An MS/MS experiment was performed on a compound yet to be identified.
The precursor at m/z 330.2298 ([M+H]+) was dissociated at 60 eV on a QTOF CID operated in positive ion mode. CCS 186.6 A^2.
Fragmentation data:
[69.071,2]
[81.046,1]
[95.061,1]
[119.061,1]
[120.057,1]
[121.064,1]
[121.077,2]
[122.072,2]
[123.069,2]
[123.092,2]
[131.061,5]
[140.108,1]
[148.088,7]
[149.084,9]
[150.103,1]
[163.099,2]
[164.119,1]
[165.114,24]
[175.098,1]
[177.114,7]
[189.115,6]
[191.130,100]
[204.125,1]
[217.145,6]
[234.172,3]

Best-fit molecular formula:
C18H27N5O
Common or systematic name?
2-(4-cyclopentanecarbonylpiperazin-1-yl)-4-(pyrrolidin-1-yl)pyrimidine
Propose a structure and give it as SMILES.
O=C(C1CCCC1)N1CCN(c2nccc(N3CCCC3)n2)CC1
